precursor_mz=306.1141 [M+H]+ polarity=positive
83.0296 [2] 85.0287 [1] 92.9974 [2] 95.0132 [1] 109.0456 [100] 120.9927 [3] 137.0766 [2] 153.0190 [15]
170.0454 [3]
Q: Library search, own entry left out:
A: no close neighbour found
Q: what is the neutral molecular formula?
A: C16H16FNO4
Q: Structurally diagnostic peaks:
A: 109.0456 = fluorobenzyl
Q: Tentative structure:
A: COC(=O)c1coc(C(=O)NC(C)Cc2ccc(F)cc2)c1
Q: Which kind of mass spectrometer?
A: Bruker timsTOF Pro 2
Q: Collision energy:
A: 40 eV
Q: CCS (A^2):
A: 170.3
